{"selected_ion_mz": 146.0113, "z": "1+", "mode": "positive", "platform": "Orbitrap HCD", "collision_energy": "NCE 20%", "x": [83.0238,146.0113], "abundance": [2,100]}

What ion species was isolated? [M+H]+
Enter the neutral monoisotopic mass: 145.0043
Formulas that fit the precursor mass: C4H4ClN3O (-1.8 ppm)
Molecular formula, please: C4H4ClN3O
What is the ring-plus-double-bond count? 4
Proposed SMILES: Nc1n[nH]c(Cl)cc1=O
What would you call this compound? 3-Amino-6-chloropyridazin-4-ol
